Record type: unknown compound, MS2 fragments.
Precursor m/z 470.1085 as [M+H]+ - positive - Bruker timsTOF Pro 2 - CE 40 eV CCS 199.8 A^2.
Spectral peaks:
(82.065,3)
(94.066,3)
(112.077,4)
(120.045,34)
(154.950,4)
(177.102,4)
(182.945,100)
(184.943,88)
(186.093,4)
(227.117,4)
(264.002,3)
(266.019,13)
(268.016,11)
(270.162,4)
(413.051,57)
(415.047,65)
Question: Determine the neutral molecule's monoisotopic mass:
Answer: 469.1001
Question: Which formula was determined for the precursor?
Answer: C23H25BrN3O3+
Question: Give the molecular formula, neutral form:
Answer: C23H24BrN3O3
Question: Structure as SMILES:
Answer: O=C(NC1CC1)c1cccc(NC(=O)C2CCN(C(=O)c3ccc(Br)cc3)CC2)c1
